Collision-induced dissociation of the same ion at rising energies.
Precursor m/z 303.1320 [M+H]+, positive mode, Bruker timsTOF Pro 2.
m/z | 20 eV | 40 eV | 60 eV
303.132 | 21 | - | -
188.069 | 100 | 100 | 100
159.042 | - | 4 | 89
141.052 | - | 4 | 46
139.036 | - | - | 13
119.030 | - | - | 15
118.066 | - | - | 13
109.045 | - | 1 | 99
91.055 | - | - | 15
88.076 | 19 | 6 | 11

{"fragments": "188.069 C9H9F3N+; 159.042 C8H6F3+; 88.076 C4H10NO+", "formula": "C14H17F3N2O2", "smiles": "Cc1ccc(C(F)(F)F)cc1NCC(=O)N1CCOCC1", "name": "2-{[2-methyl-5-(trifluoromethyl)phenyl]amino}-1-(morpholin-4-yl)ethan-1-one"}
